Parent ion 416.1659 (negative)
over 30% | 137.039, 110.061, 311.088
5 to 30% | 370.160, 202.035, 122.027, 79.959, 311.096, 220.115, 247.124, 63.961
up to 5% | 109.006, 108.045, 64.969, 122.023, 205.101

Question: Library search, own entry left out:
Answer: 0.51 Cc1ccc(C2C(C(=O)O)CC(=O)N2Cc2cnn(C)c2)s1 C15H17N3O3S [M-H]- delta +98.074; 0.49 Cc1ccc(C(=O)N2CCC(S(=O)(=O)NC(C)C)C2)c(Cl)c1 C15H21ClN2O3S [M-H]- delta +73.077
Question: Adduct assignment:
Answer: [M+HCOO]-
Question: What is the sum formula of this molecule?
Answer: C17H26FN3O3S
Question: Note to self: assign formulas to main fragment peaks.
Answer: 370.160 C17H25FN3O3S-, 311.088 C14H16FN2O3S-, 220.115 C13H15FNO-, 137.039 C3H9N2O2S-, 122.027 C3H8NO2S-, 110.061 C6H8NO-, 79.959 O3S-, 63.961 O2S-
Question: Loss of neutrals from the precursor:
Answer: CH2O2 (formic acid from the adduct) to 370.160
Question: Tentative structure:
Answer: CCN(C)S(=O)(=O)N1CCC(C(=O)NCc2ccc(C)c(F)c2)CC1
Question: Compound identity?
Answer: 1-[ethyl(methyl)sulfamoyl]-N-[(3-fluoro-4-methylphenyl)methyl]piperidine-4-carboxamide
Question: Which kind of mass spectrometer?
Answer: Bruker timsTOF Pro 2
Question: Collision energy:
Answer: 40 eV
Question: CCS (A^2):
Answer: 199.8
